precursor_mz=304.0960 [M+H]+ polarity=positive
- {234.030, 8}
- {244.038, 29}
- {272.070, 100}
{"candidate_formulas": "C14H14ClN5O (+0.1 ppm), C7H13F4N7S (-0.7 ppm), C13H14N5O2P (+0.7 ppm), C10H19ClFNO6 (+0.8 ppm), C11H23ClFNOS2 (-2.1 ppm); 25 CHNOPSFCl formulas within 5 ppm", "formula": "C14H14ClN5O", "neutral_losses": "CH4O (methanol) to 272.070", "smiles": "CCn1cnc2c(Nc3cc(Cl)ccc3OC)ncnc21", "name": "N-(5-chloro-2-methoxyphenyl)-9-ethyl-9H-purin-6-amine", "instrument": "Orbitrap ID-X", "collision_energy": "NCE 60%"}
